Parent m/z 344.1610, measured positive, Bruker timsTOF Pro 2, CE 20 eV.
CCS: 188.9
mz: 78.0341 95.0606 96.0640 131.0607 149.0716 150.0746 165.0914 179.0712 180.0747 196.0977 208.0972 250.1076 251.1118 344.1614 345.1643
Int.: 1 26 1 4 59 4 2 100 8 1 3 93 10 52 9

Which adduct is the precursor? [M+H]+
Proposed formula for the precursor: C18H22N3O4+
Label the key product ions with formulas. 250.1076 C13H16NO4+; 208.0972 C11H14NO3+; 179.0712 C10H11O3+; 149.0716 C8H9N2O+; 131.0607 C8H7N2+; 95.0606 C5H7N2+
If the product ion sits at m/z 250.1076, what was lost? C5H6N2
Assigned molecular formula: C18H21N3O4
2D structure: COc1cc(C(=O)NCCC(=O)Nc2ccccn2)cc(OC)c1C
